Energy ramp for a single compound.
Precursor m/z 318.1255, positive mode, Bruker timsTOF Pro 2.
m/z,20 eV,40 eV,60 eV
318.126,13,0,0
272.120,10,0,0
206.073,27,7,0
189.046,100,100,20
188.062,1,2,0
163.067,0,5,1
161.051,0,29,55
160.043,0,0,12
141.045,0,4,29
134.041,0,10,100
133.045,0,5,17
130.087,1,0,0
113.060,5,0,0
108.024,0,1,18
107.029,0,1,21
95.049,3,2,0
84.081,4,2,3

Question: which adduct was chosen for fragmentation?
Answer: [M+H]+
Question: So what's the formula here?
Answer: C16H16FN3O3
Question: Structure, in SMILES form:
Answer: CC(NC(=O)c1ccc(-n2cccn2)c(F)c1)(C(=O)O)C1CC1
